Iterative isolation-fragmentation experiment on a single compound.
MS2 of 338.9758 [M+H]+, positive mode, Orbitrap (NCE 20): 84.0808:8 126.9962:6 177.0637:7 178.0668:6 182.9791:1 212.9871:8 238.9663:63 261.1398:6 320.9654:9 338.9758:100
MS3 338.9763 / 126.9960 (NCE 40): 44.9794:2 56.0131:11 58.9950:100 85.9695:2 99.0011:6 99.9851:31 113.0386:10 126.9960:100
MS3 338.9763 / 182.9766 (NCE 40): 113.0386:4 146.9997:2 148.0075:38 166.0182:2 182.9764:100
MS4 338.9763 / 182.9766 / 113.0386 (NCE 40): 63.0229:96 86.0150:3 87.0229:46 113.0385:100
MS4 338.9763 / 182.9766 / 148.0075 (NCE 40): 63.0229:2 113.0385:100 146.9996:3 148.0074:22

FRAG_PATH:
C14H9Cl2N2O2S+, minus C10H6Cl2O gives C4H3N2OS+
C14H9Cl2N2O2S+, minus C5H4N2O2S gives C9H5Cl2+, minus Cl gives C9H5Cl+
- Chemical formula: C14H8Cl2N2O2S
- Molecular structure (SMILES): Clc1ccc(-c2ccc(C(=O)Nc3nccs3)o2)c(Cl)c1
